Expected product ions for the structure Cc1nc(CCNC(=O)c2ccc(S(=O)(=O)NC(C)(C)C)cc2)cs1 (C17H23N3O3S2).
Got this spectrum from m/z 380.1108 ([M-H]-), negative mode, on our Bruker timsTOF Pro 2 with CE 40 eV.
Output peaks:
112.0229 (999, C5H6NS-), 132.0822 (122, C9H10N-), 134.0609 (112, C8H8NO-), 135.0559 (194), 136.0425 (139, C4H10NO2S-), 139.9935 (88), 167.0287 (114, C7H7N2OS-), 175.0880 (663), 187.0880 (144), 191.1193 (329), 203.1182 (117), 212.0756 (419, C10H14NO2S-), 261.0710 (107), 267.0800 (149, C12H15N2O3S-), 300.1169 (326), 380.1122 (246, C17H22N3O3S2-)
